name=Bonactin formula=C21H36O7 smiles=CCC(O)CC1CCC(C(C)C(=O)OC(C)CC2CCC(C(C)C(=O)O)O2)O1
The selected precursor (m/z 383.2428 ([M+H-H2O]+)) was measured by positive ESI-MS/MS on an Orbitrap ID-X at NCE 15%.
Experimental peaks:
s, over 30%: 167.1067 [C10H15O2+],181.1224 [C11H17O2+],185.1173 [C10H17O3+],199.1330 [C11H19O3+] | m, 5 to 30%: 111.0803 [C7H11O+],125.0959 [C8H13O+],143.0703 [C7H11O3+],383.2409 [C21H35O6+]
